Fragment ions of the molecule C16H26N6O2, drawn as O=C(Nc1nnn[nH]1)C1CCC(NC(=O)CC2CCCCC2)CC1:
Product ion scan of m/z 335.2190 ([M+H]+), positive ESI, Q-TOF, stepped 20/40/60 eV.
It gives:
S above 30% of base peak:
222.1854 [C14H24NO+]	126.0919 [C7H12NO+]	142.1237 [C8H16NO+]	307.2128	250.1807 [C15H24NO2+]
M 5-30%:
166.0975	194.1041 [C8H12N5O+]	211.1305 [C8H15N6O+]
Ion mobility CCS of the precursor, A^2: 192.3
